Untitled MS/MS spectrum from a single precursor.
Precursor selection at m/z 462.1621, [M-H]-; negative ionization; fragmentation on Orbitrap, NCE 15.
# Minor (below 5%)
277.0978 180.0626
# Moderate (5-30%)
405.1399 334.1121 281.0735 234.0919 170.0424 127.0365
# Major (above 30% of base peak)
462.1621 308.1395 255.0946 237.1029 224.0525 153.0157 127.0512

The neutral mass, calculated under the [M-H]- assumption, is 462.1621 + 1.0073 = 463.1694 Da.
Taking C26H23F2N3O3 from the 117 candidates at 5 ppm (-3.0 ppm error, RDBE 16).
Identify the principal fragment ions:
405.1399 C24H19F2N2O2-, loss of C2H3NO
308.1395 C18H18N3O2-, loss of C8H4F2O
255.0946 C12H13F2N2O2-, loss of C14H9NO
237.1029 C15H13N2O-, loss of C11H9F2NO2
234.0919 C16H12NO-, loss of C10H10F2N2O2
224.0525 C11H8F2NO2-, loss of C15H14N2O
153.0157 C8H3F2O-, loss of C18H19N3O2
127.0512 C5H7N2O2-, loss of C21H15F2NO
127.0365 C7H5F2-, loss of C19H17N3O3
Fragment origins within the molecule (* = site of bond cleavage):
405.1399 *c1ccccc1-c1ccccc1C(*)NC(=O)C(C)NC(=O)Cc1cc(F)cc(F)c1
308.1395 *NC(C)C(=O)NC1C(=O)N(C)c2ccccc2-c2ccccc21
255.0946 *C(*)NC(=O)C(C)NC(=O)Cc1cc(F)cc(F)c1
237.1029 *NC1C(=O)N(C)c2ccccc2-c2ccccc21
Chemical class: Carboxylic acids and derivatives / Amino acids, peptides, and analogues
The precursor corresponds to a C26H23F2N3O3 species with structure CC(NC(=O)Cc1cc(F)cc(F)c1)C(=O)NC1C(=O)N(C)c2ccccc2-c2ccccc21.
